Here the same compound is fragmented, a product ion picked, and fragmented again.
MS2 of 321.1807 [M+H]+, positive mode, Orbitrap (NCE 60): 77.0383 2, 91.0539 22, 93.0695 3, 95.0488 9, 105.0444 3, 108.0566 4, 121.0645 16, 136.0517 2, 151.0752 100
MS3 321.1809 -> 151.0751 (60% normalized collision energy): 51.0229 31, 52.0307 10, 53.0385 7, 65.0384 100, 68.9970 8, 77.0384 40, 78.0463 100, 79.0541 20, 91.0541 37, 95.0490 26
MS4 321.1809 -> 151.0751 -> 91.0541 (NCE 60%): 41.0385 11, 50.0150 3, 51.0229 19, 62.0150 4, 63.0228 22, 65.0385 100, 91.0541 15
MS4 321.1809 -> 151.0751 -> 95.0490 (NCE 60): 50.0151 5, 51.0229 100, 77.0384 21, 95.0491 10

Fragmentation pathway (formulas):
C17H25N2O4+ -(C8H14N2O2)-> C9H11O2+ -(C2H4O2)-> C7H7+
C17H25N2O4+ -(C8H14N2O2)-> C9H11O2+ -(C3H4O)-> C6H7O+
formula	C17H24N2O4
smiles	COc1cc(CN2CCOC(C(=O)NC3CC3)C2)cc(OC)c1
